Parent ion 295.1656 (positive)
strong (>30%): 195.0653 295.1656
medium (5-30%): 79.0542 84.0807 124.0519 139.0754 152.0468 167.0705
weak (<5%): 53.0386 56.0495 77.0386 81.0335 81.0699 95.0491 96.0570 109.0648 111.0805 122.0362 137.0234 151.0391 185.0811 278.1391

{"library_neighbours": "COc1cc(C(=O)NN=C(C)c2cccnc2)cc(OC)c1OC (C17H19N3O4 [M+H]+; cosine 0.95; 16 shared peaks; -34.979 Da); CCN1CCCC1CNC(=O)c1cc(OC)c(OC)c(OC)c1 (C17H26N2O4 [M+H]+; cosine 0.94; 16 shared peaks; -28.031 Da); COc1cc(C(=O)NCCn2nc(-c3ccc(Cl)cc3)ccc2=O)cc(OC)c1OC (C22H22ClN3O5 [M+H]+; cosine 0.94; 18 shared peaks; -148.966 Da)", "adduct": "[M+H]+", "candidate_formulas": "C15H28ClFS (-0.4 ppm), C15H22N2O4 (+1.2 ppm), C8H19F5N6 (-2.8 ppm), C18H21F3 (-4.1 ppm); 12 CHNOPSFCl formulas within 5 ppm", "formula": "C15H22N2O4", "class": "Phenol ethers / Anisoles", "smiles": "COc1cc(C(=O)NC2CCCNC2)cc(OC)c1OC", "name": "troxipide", "instrument": "Orbitrap ID-X", "collision_energy": "NCE 20/30/60 merged"}
